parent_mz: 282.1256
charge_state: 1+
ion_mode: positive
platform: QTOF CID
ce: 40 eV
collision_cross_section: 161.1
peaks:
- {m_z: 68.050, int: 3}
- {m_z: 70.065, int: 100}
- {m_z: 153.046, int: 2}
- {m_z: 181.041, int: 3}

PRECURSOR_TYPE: [M+H]+. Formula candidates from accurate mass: C15H20ClNO2 (+0.2 ppm), C13H16FN3O3 (+2.7 ppm), C11H21FNO4P (-3.2 ppm), C8H17ClFN7O (+5.7 ppm); 22 CHNOPSFCl formulas within 10 ppm. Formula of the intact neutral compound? C13H16FN3O3. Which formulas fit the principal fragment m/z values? 181.041 C8H6FN2O2+; 70.065 C4H8N+. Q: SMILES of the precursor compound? COC(=O)Nc1cc(NC(=O)C2CCCN2)ccc1F.
